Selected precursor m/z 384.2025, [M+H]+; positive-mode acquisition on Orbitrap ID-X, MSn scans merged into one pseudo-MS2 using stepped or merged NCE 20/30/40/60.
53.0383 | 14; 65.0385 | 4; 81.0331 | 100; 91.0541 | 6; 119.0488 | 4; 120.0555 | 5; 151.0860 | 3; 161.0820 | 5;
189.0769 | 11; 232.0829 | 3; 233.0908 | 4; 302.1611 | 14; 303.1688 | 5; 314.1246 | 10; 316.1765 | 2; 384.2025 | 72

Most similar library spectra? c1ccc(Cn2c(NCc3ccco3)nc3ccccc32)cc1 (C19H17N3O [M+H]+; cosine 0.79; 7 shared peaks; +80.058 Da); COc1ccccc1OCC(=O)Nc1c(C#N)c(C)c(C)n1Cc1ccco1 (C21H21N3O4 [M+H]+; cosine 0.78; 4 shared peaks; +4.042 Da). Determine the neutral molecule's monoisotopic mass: 383.1957. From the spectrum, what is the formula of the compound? C20H25N5O3. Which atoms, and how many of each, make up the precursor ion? C20H26N5O3+. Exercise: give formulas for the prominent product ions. 302.1611 C15H20N5O2+; 81.0331 C5H5O+; 53.0383 C4H5+. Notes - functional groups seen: furan, imidazole, pyrimidine. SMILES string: Cc1c(C)n2c3c(=O)n(CCC(C)C)c(=O)n(C)c3nc2n1Cc1ccco1.
